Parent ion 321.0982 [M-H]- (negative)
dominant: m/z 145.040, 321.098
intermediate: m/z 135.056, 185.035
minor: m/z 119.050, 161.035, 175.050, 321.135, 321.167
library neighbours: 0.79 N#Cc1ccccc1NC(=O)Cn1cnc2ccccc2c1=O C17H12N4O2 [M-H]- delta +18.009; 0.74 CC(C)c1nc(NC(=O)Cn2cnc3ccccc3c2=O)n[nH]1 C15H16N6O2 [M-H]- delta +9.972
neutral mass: 322.1066
candidate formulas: C8H20ClFN4O6 (-0.2 ppm), C7H15ClF4N8 (+3.2 ppm), C17H14N4O3 (-3.5 ppm), C10H19N4O6P (+3.9 ppm); 33 CHNOPSFCl formulas within 5 ppm
formula: C17H14N4O3
fragments: 185.035 C10H5N2O2-, 145.040 C8H5N2O-, 135.056 C7H7N2O-
smiles: O=C(Cn1cnc2ccccc2c1=O)NNC(=O)c1ccccc1
name: N'-[2-(4-oxoquinazolin-3-yl)acetyl]benzohydrazide
instrument: Orbitrap ID-X
collision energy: NCE 20
